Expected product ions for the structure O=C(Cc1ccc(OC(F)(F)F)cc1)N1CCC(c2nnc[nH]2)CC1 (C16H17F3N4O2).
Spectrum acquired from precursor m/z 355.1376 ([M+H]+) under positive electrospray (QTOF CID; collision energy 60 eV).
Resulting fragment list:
68.995,"12.1" [CF3+]
70.041,"3.1" [C2H4N3+]
82.041,"6.9" [C3H4N3+]
82.066,"13.8" [C5H8N+]
83.030,"5.5"
92.050,"3.0" [C6H6N+]
96.056,"11.3"
108.056,"14.9"
109.046,"39.0"
109.076,"2.2" [C6H9N2+]
110.072,"20.9"
121.064,"3.4" [C8H9O+]
124.088,"10.3"
127.036,"2.4"
136.088,"28.4"
151.098,"51.4" [C7H11N4+]
153.114,"31.4" [C7H13N4+]
175.037,"100.0" [C8H6F3O+]
